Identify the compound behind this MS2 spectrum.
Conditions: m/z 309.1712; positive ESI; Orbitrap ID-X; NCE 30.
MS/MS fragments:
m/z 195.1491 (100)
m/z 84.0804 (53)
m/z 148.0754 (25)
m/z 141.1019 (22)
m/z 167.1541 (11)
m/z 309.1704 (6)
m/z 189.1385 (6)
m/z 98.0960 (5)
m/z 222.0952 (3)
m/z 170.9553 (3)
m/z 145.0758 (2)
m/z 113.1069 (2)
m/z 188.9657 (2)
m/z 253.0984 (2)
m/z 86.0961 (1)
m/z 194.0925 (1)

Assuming [M+H]+, what neutral mass results? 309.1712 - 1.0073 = 308.1639 Da.
Mass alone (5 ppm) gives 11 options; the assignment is C15H21FN4O2, error -3.0 ppm, RDBE 7.
Main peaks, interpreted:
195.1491 C11H19N2O+, loss of C4H3FN2O
167.1541 C10H19N2+, loss of C5H3FN2O2
148.0754 C9H10NO+, loss of C6H12FN3O
141.1019 C7H13N2O+, loss of C8H9FN2O
84.0804 C5H10N+, loss of C10H12FN3O2; tetrahydropyridinium (piperidine type)
Each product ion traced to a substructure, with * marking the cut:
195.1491 *C1CCN(C2CCCCNC2=O)CC1
84.0804 *C1CCN(*)CC1
What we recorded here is 3-{4-[(5-fluoropyrimidin-2-yl)oxy]piperidin-1-yl}azepan-2-one, with formula C15H21FN4O2 and SMILES O=C1NCCCCC1N1CCC(Oc2ncc(F)cn2)CC1.
